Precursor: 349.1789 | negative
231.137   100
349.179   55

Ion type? [M-H]-
Neutral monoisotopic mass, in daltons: 350.1855
Formulas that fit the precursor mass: C11H24ClFN10 (+1.1 ppm), C19H22N6O (+1.9 ppm), C17H27N4O2P (-2.8 ppm), C15H30N2O5S (-3.9 ppm); 42 CHNOPSFCl formulas within 10 ppm
Neutral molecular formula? C19H22N6O
Which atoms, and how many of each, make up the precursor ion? C19H21N6O-
Main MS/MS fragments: 231.137 C11H15N6-
What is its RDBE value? 12
Structure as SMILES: CCc1nnc2ccc(NC3CCN(C(=O)Cc4ccccc4)C3)nn12
MS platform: Bruker timsTOF Pro 2
CE: 20 eV
CCS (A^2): 187.9
